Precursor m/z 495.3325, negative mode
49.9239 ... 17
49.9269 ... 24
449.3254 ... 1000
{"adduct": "[M+HCOO]-", "formula": "C27H46O5", "neutral_losses": "CH2O2 (formic acid from the adduct) to 449.3254", "class": "Lipids and lipid-like molecules > Steroids and steroid derivatives > Bile acids, alcohols and derivatives", "smiles": "CCC1C(O)C2C(CC(O)C3(C)C(C(C)CC(C)C(=O)O)CCC23)C2(C)CCC(O)CC12", "instrument": "Orbitrap ID-X", "collision_energy": "NCE 15"}
